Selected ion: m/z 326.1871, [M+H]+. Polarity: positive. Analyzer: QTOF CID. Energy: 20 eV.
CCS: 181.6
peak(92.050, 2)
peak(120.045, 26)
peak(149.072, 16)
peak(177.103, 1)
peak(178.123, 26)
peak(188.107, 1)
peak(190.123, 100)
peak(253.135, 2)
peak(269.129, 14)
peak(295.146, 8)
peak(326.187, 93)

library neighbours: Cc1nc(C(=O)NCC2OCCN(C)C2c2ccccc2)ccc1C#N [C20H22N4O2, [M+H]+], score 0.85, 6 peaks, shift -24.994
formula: C19H23N3O2
fragments: 190.123 C12H16NO+, 178.123 C11H16NO+, 120.045 C7H6NO+
groups: amide; tertiary amine; benzene ring; pyridine; morpholine
smiles: Cc1ncccc1C(=O)NCC1OCCN(C)C1c1ccccc1
